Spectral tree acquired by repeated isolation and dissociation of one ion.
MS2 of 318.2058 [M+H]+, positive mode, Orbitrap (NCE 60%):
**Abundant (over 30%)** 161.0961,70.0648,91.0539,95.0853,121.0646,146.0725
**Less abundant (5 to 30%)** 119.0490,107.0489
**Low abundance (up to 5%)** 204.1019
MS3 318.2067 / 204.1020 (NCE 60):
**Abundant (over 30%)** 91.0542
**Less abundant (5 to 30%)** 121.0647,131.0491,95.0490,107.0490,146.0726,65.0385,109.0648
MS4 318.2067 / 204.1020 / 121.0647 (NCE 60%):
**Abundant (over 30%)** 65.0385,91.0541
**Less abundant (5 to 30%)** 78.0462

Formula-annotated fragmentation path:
C19H28NO3+, minus C7H14O gives C12H14NO2+, minus C4H5NO gives C8H9O+
FORMULA	C19H27NO3
SMILES	COc1ccccc1C1CCCN1C(=O)CC1(O)CCCCC1
